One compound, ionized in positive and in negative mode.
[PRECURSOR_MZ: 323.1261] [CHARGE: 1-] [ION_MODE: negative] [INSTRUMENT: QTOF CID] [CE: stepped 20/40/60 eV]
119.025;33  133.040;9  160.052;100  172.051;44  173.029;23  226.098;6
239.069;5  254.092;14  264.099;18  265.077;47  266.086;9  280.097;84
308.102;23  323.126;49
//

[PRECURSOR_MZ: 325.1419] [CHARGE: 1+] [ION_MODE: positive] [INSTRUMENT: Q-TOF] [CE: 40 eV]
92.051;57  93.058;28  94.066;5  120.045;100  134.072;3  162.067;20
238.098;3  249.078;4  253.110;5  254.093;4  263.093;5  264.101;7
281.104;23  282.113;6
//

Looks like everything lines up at 324.1334 from 323.1261 as [M-H]-, 324.1346 from 325.1419 as [M+H]+ neutral.
Identify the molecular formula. C16H16N6O2
Note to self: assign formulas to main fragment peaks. from the [M-H]- precursor, 308.102 C15H12N6O2-; 172.051 C9H6N3O-; 160.052 C8H6N3O-; 133.040 C7H5N2O-; 119.025 C6H3N2O-
Which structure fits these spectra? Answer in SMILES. COc1ccc(NC(=O)c2ccc(C)nc2)cc1-n1nnnc1C
